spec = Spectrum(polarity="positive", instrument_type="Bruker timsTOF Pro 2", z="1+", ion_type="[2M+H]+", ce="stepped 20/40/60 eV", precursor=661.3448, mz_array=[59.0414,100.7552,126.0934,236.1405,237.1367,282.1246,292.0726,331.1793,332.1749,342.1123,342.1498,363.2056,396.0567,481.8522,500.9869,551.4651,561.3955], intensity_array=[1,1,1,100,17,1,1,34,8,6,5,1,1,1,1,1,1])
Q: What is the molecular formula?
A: C17H22N4O3
Q: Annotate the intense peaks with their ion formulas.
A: 236.1405 C12H18N3O2+
Q: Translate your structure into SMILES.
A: N1(C(=O)c2cc(CC)n[nH]2)CC(OC)CC1COc1cccnc1
